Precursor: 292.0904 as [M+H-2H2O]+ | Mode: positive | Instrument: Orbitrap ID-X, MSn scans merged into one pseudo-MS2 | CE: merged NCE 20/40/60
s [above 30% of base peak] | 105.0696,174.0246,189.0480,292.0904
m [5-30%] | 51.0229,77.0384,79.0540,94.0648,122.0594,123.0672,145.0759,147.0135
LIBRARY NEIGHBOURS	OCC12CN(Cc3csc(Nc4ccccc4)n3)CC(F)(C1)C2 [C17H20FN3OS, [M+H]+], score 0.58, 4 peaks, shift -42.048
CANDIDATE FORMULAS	C17H17N3O2S (+0.3 ppm), C9H19ClFN7OS (-0.6 ppm), C14H21ClF3NS (+2.2 ppm), C14H15F2N3O4 (+3.6 ppm); 27 CHNOPSFCl formulas within 5 ppm
FORMULA	C17H17N3O2S
DIAGNOSTIC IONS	77.0384 = phenyl
SMILES	n1(C)cccc1C(O)CNC(=O)c1csc(-c2ccccc2)n1
